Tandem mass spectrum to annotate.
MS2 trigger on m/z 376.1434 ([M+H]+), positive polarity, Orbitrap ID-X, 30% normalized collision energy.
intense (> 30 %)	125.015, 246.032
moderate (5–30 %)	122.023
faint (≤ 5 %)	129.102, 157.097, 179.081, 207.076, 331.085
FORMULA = C19H22ClN3O3
GROUPS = amide, benzene ring, pyridine, aryl chloride
SMILES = CCN(CC(=O)N(C)C)C(=O)c1ccc(=O)n(Cc2ccccc2Cl)c1
